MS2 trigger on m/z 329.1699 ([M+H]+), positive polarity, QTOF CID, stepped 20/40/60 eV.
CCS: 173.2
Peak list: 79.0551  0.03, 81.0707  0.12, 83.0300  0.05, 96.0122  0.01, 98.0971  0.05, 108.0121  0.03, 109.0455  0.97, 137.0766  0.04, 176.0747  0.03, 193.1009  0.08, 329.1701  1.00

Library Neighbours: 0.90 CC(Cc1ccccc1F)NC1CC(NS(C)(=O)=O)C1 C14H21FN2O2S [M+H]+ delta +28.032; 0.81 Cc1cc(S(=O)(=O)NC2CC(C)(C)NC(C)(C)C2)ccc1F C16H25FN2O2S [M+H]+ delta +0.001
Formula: C16H25FN2O2S
Fragments: 137.0766 C9H10F+; 109.0455 C7H6F+; 108.0121 C2H6NO2S+; 98.0971 C6H12N+; 81.0707 C6H9+
Smiles: CC(Cc1ccccc1F)NCC1CCCC1NS(C)(=O)=O
